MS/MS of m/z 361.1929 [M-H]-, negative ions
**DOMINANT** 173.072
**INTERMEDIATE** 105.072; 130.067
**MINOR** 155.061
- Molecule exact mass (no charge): 362.1994
- Which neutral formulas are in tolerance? C23H26N2O2 (+2.1 ppm), C15H30N4O4S (+3.9 ppm), C17H28F2N2O4 (-4.2 ppm), C15H31ClN6S (-4.9 ppm); 42 CHNOPSFCl formulas within 10 ppm
- Molecular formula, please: C23H26N2O2
- Which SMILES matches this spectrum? Cc1cccc(CC2(O)CCN(C(=O)c3cc4ccc(C)cc4[nH]3)CC2)c1
- MS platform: Bruker timsTOF Pro 2
- Collision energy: 40 eV
- Collision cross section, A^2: 197.9
